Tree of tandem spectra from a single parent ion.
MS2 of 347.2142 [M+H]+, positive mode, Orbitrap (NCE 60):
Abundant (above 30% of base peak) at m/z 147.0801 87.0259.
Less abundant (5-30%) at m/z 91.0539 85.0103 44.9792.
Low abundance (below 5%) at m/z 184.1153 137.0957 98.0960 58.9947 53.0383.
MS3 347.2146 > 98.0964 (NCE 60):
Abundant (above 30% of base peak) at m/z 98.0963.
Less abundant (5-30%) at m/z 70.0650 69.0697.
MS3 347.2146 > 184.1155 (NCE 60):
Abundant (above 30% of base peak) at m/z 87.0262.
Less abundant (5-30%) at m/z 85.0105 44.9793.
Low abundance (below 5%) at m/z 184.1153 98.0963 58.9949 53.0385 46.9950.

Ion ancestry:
C20H31N2OS+ -(C14H19NOS)-> C6H12N+
C20H31N2OS+ -(C10H13NO)-> C10H18NS+
Q: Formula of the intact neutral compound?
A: C20H30N2OS
Q: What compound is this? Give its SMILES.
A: CCCc1ccc(C(=O)NCC2CCN(C3CCSC3)CC2)cc1
